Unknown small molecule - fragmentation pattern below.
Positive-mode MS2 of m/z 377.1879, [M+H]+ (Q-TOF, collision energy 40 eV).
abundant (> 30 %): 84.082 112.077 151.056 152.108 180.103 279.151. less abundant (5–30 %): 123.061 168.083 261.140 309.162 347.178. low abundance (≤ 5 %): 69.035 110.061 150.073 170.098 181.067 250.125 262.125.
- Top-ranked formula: C20H25FN2O4
- Identify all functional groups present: amide; benzene ring; piperidine; aryl fluoride
- SMILES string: O=C(NCCc1cc(F)cc2c1OCOC2)C1CCCN(C(=O)C2CC2)C1
- What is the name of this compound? 1-cyclopropanecarbonyl-N-[2-(6-fluoro-2,4-dihydro-1,3-benzodioxin-8-yl)ethyl]piperidine-3-carboxamide
